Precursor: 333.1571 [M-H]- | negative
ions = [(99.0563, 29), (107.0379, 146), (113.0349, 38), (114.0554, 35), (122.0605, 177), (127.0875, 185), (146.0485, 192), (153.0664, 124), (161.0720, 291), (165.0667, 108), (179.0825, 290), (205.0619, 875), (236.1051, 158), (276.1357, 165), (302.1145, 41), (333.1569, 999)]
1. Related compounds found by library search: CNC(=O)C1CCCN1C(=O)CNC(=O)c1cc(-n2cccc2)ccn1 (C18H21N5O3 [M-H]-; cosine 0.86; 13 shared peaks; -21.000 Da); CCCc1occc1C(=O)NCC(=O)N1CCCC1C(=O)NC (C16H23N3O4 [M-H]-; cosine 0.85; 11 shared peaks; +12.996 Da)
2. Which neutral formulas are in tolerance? C16H22N4O4 (+0.8 ppm), C18H29Cl2F (+4.0 ppm), C16H25ClF2N2O (+6.1 ppm), C16H27FO4S (+8.9 ppm); 33 CHNOPSFCl formulas within 10 ppm
3. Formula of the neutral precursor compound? C16H22N4O4
4. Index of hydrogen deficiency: 8
5. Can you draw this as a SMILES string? CNC(=O)C1CCCN1C(=O)CNC(=O)c1cc(C)nc(OC)c1
6. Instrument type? Bruker timsTOF Pro 2
7. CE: stepped 20/40/60 eV
8. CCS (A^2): 184.3
